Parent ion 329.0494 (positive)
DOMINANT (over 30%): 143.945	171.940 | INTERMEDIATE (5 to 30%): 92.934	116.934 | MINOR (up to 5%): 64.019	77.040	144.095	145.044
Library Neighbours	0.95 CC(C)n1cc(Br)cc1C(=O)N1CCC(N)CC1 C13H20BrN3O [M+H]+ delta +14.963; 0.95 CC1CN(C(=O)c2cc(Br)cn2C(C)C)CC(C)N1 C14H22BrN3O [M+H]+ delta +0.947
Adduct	[M+H]+
Formula	C13H17BrN2O3
Precursor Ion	C13H18BrN2O3+
Fragments	171.940 C5H3BrNO+, 143.945 C4H3BrN+
Smiles	c1c(Br)cc(C(=O)N(CC(=O)O)C2CC2)n1C(C)C
Instrument	Bruker timsTOF Pro 2
Collision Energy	60 eV
Ccs	229.7
